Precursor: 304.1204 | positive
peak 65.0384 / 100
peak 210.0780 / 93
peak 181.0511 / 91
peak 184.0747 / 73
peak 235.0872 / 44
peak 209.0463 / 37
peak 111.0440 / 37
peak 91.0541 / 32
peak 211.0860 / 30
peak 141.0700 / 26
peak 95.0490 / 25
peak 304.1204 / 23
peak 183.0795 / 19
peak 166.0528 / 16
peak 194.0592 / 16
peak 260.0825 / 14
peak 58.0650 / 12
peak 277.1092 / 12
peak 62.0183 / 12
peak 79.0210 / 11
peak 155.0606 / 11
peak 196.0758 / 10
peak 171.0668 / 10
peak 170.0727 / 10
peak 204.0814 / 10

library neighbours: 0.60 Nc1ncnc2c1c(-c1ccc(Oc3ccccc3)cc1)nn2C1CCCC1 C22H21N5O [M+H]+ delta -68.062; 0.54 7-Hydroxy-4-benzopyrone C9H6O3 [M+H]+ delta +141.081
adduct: [M+H]+
neutral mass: 303.1120
formula: C17H13N5O
rdbe: 14
class: Benzenoids > Benzene and substituted derivatives > Diphenylethers
smiles: c1cc(-c2[nH]nc3ncnc(N)c23)ccc1Oc1ccccc1
instrument: Orbitrap ID-X
collision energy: 60% (normalized)
